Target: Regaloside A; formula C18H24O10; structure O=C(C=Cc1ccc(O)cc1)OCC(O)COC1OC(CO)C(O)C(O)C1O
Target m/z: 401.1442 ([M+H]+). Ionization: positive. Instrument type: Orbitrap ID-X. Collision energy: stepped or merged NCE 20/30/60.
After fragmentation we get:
m/z 91.054 intensité 11 = C7H7+
m/z 119.049 intensité 22 = C8H7O+
m/z 147.044 intensité 100 = C9H7O2+
m/z 239.092 intensité 3 = C12H15O5+
